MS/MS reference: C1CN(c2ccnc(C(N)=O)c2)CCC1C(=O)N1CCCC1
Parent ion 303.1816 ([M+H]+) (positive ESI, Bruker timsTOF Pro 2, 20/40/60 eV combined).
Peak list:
107.061;0.03 "C6H7N2+", 126.092;0.09 "C7H12NO+", 159.093;0.11 "C10H11N2+", 161.108;0.18 "C10H13N2+", 166.124;0.06 "C10H16NO+", 171.092;0.02 "C11H11N2+", 187.087;0.03 "C11H11N2O+", 189.103;0.29 "C11H13N2O+", 204.114;0.05 "C11H14N3O+", 232.108;0.05 "C12H14N3O2+"
258.160;0.09 "C15H20N3O+", 303.182;1.00 "C16H23N4O2+"
Ion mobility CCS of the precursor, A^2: 177.3
